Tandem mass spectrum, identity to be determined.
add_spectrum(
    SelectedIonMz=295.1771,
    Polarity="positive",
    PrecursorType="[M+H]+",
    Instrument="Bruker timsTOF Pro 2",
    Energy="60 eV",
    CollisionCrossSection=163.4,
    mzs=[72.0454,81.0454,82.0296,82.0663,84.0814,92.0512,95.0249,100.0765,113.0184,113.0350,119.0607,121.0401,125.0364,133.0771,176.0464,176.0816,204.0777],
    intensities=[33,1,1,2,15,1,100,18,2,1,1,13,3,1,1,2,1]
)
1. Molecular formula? C14H22N4O3
2. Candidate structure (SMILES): CCN(CC)C(=O)N1CCC(n2ccc(C(=O)O)n2)CC1
